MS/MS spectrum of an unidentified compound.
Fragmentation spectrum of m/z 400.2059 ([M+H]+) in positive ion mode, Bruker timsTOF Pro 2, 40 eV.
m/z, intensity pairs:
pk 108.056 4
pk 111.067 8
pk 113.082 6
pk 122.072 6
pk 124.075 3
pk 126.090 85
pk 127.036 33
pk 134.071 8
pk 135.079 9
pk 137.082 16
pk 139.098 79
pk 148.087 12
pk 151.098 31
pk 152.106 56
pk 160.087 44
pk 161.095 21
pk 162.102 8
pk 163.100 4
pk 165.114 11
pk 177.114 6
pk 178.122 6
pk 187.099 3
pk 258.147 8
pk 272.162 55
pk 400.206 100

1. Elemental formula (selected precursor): C20H24F2N7+
2. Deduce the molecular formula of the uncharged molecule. C20H23F2N7
3. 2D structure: CN(Cc1ccc(F)c(F)c1)c1nnc(C2CCN(c3ncccn3)CC2)n1C
